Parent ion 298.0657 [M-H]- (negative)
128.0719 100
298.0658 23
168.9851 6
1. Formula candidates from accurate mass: C9H12F3N3O5 (+0.2 ppm), C14H15ClFNO3 (+1.8 ppm), C11H16ClF2NO4 (-2.1 ppm), C9H16Cl2FN5O (+4.6 ppm); 49 CHNOPSFCl formulas within 10 ppm
2. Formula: C14H15ClFNO3
3. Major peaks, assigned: 128.0719 C6H10NO2-
4. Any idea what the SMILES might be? O=C(Cc1ccc(F)cc1Cl)NC1CCCC1C(=O)O
5. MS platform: Bruker timsTOF Pro 2
6. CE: 20 eV
7. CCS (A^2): 168.4
